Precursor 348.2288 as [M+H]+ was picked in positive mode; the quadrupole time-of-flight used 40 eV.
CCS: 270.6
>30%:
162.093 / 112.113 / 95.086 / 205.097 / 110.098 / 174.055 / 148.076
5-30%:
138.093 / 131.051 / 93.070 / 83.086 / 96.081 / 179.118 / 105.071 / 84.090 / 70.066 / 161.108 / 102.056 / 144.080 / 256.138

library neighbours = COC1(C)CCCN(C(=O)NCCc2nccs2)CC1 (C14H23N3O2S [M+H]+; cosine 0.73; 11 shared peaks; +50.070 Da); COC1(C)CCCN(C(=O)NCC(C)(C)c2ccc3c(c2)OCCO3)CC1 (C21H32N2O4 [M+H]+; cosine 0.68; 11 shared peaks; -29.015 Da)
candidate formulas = C19H29N3O3 (+1.8 ppm), C14H30ClN7O (+4.3 ppm), C14H29F4N3O2 (+5.6 ppm), C14H27F2N7O (-8.6 ppm); 20 CHNOPSFCl formulas within 10 ppm
formula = C19H29N3O3
fragments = 205.097 C11H13N2O2+, 162.093 C10H12NO+, 112.113 C7H14N+, 110.098 C7H12N+, 95.086 C7H11+
groups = amide; methoxy; urea; benzene ring
smiles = C1CCC(C)(OC)CCN1C(=O)NCCc1cccc(C(=O)NC)c1
name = 4-methoxy-4-methyl-N-{2-[3-(methylcarbamoyl)phenyl]ethyl}azepane-1-carboxamide
